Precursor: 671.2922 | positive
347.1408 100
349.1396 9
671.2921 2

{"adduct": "[2M+Na]+", "formula": "C16H24N2O3S", "precursor_ion": "C32H48N4NaO6S2+", "instrument": "Bruker timsTOF Pro 2", "collision_energy": "20/40/60 eV combined", "ccs": "260.7"}
